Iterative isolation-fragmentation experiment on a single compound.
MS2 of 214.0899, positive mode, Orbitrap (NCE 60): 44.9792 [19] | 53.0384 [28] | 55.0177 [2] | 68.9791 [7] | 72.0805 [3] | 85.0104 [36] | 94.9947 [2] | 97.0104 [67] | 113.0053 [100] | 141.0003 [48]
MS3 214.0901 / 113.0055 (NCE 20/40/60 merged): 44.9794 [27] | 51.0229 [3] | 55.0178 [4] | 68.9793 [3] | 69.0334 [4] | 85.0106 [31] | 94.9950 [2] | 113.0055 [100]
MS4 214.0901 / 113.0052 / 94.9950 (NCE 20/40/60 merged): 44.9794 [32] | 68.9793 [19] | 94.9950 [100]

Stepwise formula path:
C10H16NO2S+, minus C5H11NO gives C5H5OS+, minus H2O gives C5H3S+
1. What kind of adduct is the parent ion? [M+H]+
2. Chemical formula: C10H15NO2S
3. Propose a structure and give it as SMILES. CCN(CC)Cc1ccc(C(=O)O)s1
